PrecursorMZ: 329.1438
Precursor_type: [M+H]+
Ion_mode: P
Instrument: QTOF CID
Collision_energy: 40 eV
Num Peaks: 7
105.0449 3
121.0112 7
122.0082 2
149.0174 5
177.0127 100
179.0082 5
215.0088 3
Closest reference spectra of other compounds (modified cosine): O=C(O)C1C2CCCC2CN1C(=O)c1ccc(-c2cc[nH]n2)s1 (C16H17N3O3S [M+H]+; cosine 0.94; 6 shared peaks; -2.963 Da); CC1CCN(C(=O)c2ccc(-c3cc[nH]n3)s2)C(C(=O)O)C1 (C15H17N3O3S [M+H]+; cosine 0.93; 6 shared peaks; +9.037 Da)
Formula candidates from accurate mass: C12H15F3N8 (-2.0 ppm), C17H20N4OS (+2.3 ppm), C13H25FO6S (+2.9 ppm); 49 CHNOPSFCl formulas within 10 ppm
Determine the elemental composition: C17H20N4OS
Determine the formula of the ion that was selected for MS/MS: C17H21N4OS+
Fragment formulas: 177.0127 C8H5N2OS+; 149.0174 C7H5N2S+
Structure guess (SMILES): C#CC(C)(C)N1CCN(C(=O)c2ccc(-c3cc[nH]n3)s2)CC1
